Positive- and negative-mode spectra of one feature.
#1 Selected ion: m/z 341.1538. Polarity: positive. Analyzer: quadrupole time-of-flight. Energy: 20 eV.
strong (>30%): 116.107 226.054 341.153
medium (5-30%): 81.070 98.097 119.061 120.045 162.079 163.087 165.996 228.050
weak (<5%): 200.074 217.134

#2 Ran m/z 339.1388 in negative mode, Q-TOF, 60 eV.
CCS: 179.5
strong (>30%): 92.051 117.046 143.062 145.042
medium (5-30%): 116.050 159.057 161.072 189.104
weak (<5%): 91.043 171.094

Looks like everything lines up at 340.1465 from 341.1538 as [M+H]+; 340.1461 from 339.1388 as [M-H]- neutral.
1. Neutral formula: C16H24N2O4S
2. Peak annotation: from the [M-H]- precursor, 161.072 C9H9N2O-; 145.042 C8H5N2O-; 143.062 C9H7N2-; 117.046 C7H5N2-; 92.051 C6H6N-
3. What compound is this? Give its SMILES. CCCS(=O)(=O)Nc1ccccc1C(=O)NC1CC(O)C1(C)C
